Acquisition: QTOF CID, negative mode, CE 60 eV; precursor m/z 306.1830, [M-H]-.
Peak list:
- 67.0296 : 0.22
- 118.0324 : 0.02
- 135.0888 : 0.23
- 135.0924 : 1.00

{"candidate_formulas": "C9H25N9OS (0.0 ppm), C16H25N3O3 (+2.2 ppm), C14H27F2N3S (+2.9 ppm), C9H22FN9O2 (+7.3 ppm), C16H28ClF2N (+8.0 ppm); 14 CHNOPSFCl formulas within 10 ppm", "formula": "C16H25N3O3", "smiles": "CCC(CC)(CNC(=O)c1ccn(C2CCCC2)n1)C(=O)O", "name": "2-{[(1-cyclopentyl-1H-pyrazol-3-yl)formamido]methyl}-2-ethylbutanoic acid"}
